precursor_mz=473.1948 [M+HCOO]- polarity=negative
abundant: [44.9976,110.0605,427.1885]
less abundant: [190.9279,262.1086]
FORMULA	C24H24N6O2
SMILES	Cc1ccc(CNC(=O)CCc2nnc3c4cc(-c5ccc(C)c(C)c5)nn4ccn23)o1
INSTRUMENT	Orbitrap ID-X
COLLISION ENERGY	NCE 15/20/60 merged
